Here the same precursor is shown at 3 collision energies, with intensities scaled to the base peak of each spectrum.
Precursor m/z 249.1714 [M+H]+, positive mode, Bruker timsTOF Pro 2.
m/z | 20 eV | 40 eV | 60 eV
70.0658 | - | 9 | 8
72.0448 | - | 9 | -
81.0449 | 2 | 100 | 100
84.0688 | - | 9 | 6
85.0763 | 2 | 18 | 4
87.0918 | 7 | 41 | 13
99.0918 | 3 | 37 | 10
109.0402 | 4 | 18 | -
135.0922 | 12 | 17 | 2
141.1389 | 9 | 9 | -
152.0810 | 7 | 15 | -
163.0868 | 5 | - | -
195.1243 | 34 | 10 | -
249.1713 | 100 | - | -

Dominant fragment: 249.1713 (C13H21N4O+) at low energy, 81.0449 (C4H5N2+) at high energy.
Top-ranked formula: C13H20N4O
Any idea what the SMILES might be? O=C(Cn1cccn1)N1CCN(CC2CC2)CC1
